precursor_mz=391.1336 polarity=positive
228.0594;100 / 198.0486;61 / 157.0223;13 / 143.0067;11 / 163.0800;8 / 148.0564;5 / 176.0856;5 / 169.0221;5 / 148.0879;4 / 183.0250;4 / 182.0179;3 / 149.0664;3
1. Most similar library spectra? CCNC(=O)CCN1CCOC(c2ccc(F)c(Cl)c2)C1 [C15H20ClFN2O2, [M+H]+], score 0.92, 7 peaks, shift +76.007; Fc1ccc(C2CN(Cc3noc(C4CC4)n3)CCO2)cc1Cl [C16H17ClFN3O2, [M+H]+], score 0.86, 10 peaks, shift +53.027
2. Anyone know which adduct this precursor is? [M+H]+
3. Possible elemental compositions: C19H20ClFN4O2 (+1.1 ppm), C12H28ClN4O4PS (+1.5 ppm), C15H22N2O10 (-2.9 ppm), C15H28ClFO6S (-4.1 ppm); 151 CHNOPSFCl formulas within 10 ppm
4. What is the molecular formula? C19H20ClFN4O2
5. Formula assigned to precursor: C19H21ClFN4O2+
6. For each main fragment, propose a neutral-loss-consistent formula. 228.0594 C11H12ClFNO+; 198.0486 C10H10ClFN+; 163.0800 C10H10FN+; 157.0223 C8H7ClF+; 143.0067 C7H5ClF+
7. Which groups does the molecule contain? tertiary amine, benzene ring, morpholine, pyrazole, aryl fluoride, aryl chloride
8. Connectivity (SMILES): Cc1c(-c2cc(CN3CCOC(c4ccc(F)c(Cl)c4)C3)on2)cnn1C
9. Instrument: Bruker timsTOF Pro 2
10. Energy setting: 40 eV
11. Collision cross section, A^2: 202.6
